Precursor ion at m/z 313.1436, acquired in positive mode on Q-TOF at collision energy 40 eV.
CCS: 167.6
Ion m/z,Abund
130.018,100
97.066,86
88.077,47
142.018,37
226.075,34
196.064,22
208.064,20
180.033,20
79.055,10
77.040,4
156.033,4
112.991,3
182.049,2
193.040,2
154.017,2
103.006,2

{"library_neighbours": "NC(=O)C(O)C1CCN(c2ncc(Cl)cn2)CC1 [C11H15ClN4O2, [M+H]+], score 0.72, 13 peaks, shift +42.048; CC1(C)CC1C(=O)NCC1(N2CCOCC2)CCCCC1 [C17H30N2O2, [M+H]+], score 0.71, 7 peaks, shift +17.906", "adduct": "[M+H]+", "candidate_formulas": "C12H26ClN2O3P (-2.0 ppm), C14H23F3O2S (-2.4 ppm), C11H24N2O6S (+2.6 ppm), C14H21ClN4O2 (+3.3 ppm); 40 CHNOPSFCl formulas within 10 ppm", "formula": "C14H21ClN4O2", "fragments": "226.075 C10H13ClN3O+, 142.018 C5H5ClN3+, 130.018 C4H5ClN3+, 97.066 C6H9O+, 88.077 C4H10NO+", "smiles": "c1nc(NCC2(N3CCOCC3)CCOCC2)ncc1Cl"}
